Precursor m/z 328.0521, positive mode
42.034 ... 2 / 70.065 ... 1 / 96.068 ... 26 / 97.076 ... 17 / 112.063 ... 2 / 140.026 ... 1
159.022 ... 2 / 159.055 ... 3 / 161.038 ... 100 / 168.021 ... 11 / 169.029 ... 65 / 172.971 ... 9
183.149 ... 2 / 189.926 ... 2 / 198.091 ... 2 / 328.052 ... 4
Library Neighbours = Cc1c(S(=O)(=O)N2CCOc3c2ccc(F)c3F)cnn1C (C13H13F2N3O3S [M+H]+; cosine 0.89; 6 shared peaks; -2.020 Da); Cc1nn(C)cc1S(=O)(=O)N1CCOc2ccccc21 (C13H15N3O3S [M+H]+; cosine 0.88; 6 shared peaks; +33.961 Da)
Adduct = [M+H]+
Neutral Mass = 327.0444
Formula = C13H14ClN3O3S
Precursor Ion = C13H15ClN3O3S+
Name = 6-chloro-4-[(3,5-dimethyl-1H-pyrazol-4-yl)sulfonyl]-3,4-dihydro-2H-1,4-benzoxazine
Smiles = Cc1n[nH]c(C)c1S(=O)(=O)N1CCOc2ccc(Cl)cc21
Instrument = Orbitrap ID-X
Collision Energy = NCE 30
